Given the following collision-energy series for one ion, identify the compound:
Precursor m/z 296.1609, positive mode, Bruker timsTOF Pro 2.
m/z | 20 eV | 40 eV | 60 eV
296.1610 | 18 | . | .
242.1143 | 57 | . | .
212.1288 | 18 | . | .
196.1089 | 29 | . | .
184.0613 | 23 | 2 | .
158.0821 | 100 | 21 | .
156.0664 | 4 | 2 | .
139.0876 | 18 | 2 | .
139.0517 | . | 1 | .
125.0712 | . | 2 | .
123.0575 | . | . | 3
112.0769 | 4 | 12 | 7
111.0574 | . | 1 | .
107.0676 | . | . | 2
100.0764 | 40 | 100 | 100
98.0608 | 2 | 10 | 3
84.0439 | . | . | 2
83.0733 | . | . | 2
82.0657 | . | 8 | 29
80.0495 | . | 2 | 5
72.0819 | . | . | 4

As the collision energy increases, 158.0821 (C7H12NO3+) gives way to 100.0764 (C5H10NO+) as the dominant ion.
Ion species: [M+H]+
Which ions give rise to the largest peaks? 242.1143 C10H16N3O4+; 212.1288 C11H18NO3+; 196.1089 C9H14N3O2+; 158.0821 C7H12NO3+; 139.0876 C7H11N2O+; 112.0769 C6H10NO+; 100.0764 C5H10NO+; 82.0657 C5H8N+
Formula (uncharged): C14H21N3O4
Output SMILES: Cc1noc(C2C(C)OCCN2C(=O)COCC2CC2)n1
